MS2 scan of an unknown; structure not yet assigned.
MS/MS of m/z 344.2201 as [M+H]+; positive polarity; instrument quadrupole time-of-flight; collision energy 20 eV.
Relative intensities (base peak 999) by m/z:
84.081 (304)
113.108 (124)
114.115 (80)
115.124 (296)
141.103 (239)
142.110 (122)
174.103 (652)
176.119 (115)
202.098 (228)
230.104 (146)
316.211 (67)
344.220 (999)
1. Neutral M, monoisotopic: 343.2121
2. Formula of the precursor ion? C17H26N7O+
3. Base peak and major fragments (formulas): 230.104 C11H12N5O+, 141.103 C7H13N2O+, 115.124 C6H15N2+, 114.115 C6H14N2+, 113.108 C6H13N2+, 84.081 C5H10N+
4. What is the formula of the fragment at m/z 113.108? C6H13N2+
5. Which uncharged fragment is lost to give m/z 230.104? C6H14N2
6. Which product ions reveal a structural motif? 84.081 = tetrahydropyridinium (piperidine type)
7. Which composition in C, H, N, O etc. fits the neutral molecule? C17H25N7O
8. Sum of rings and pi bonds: 9
9. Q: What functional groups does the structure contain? amide; secondary amine; aniline nitrogen; benzene ring; piperidine
10. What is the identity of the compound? 1-[3-(methylamino)piperidin-1-yl]-2-[(1-phenyl-1H-1,2,3,4-tetrazol-5-yl)amino]butan-1-one
11. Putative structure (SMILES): n1nc(NC(CC)C(=O)N2CCCC(NC)C2)n(-c2ccccc2)n1
